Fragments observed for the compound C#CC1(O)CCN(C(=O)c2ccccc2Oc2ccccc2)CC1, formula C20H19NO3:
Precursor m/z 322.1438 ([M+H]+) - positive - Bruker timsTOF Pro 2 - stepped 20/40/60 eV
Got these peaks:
#m/z | Int.
197.060 | 100
141.070 | 10
115.055 | 7
322.144 | 7
77.039 | 3
304.134 | 2
168.057 | 2
